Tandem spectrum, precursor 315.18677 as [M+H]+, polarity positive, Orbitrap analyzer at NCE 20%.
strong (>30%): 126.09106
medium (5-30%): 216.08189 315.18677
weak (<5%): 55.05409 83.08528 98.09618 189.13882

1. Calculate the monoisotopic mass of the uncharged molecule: 314.1794
2. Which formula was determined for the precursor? C19H24FN2O+
3. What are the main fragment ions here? 216.08189 C13H11FNO+; 126.09106 C7H12NO+; 98.09618 C6H12N+
4. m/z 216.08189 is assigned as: C13H11FNO+
5. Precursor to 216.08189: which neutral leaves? C6H13N
6. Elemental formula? C19H23FN2O
7. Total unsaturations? 9
8. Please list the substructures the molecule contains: amide, benzene ring, aryl fluoride
9. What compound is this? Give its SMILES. CCn1cc(-c2ccc(F)cc2)cc1C(=O)N1CCCCCC1
10. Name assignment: 1-[1-ETHYL-4-(4-FLUOROPHENYL)-1H-PYRROLE-2-CARBONYL]AZEPANE
